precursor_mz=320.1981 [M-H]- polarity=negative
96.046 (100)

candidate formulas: C17H27N3O3 (+0.4 ppm), C10H27N9OS (-1.7 ppm), C12H28ClN7O (+3.1 ppm), C11H28N7O2P (+3.6 ppm), C15H32NO4P (-4.7 ppm); 14 CHNOPSFCl formulas within 10 ppm
formula: C17H27N3O3
smiles: CCn1cc(CNC(=O)CCCC2CCCCC2)c(=O)[nH]c1=O
instrument: Bruker timsTOF Pro 2
collision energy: 40 eV
ccs: 191.5
